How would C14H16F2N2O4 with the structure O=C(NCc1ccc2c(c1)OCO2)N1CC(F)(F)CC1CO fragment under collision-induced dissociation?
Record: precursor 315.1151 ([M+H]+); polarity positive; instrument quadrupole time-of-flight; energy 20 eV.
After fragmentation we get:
(120.062 64); (135.044 572); (138.073 1000);
(164.052 164); (193.079 207); (315.115 164)
CCS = 172.4
